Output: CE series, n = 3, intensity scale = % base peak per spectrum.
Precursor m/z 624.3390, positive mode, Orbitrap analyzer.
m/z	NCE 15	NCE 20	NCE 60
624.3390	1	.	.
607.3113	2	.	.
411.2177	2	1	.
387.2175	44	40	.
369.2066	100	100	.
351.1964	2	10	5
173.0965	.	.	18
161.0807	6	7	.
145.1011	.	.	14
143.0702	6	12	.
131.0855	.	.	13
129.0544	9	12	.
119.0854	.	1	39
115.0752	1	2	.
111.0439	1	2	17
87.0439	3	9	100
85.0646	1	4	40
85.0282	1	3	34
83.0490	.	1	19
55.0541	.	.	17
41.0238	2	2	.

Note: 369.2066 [C23H29O4+] is the top peak at low CE, replaced by 87.0439 [C4H7O2+] once the energy is high.
Give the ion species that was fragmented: [M+NH4]+. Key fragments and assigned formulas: 387.2175 C23H31O5+, 369.2066 C23H29O4+, 173.0965 C12H13O+, 145.1011 C11H13+, 143.0702 C7H11O3+, 131.0855 C10H11+, 129.0544 C6H9O3+, 119.0854 C9H11+. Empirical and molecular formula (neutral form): C32H46O11. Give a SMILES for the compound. COC1C(O)C(C)OC(OC2C=C3C(OC(C)=O)CC4(O)C(CCC5(C)C(C6=CC(=O)OC6)CCC54O)C3(C)CC2)C1O.
